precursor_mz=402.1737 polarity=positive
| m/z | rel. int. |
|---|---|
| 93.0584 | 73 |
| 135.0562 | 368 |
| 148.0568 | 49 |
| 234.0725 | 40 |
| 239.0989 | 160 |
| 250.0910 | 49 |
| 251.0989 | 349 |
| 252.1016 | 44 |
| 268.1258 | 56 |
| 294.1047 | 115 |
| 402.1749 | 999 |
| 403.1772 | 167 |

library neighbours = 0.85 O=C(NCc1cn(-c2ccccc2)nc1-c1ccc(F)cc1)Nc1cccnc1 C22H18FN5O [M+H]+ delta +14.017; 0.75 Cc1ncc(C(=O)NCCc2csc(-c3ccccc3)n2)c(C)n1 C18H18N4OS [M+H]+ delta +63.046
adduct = [M+H]+
formula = C23H20FN5O
fragments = 294.1047 C17H13FN3O+, 268.1258 C16H15FN3+, 251.0989 C16H12FN2+, 239.0989 C15H12FN2+, 135.0562 C7H7N2O+
smiles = O=C(NCc1cccnc1)NCc1cn(-c2ccccc2)nc1-c1ccc(F)cc1
instrument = Bruker timsTOF Pro 2
collision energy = stepped 20/40/60 eV
ccs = 192.6
